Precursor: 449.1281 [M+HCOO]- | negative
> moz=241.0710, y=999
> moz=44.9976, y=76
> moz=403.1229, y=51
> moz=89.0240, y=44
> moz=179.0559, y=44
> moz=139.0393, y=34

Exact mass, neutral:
404.1319
Based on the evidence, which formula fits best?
C17H24O11
PRECURSOR_FORMULA:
C18H25O13-
Main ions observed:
403.1229 C17H23O11-, 241.0710 C11H13O6-, 44.9976 CHO2-
Which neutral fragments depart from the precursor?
CH2O2 (formic acid from the adduct) to 403.1229
Class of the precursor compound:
Lipids and lipid-like molecules > Prenol lipids > Terpene glycosides
Suggested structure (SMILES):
COC(=O)C1=COC(OC2OC(CO)C(O)C(O)C2O)C2C(CO)=CC(O)C12
Most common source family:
Rubiaceae
Which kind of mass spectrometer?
Orbitrap ID-X
Energy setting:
NCE 20
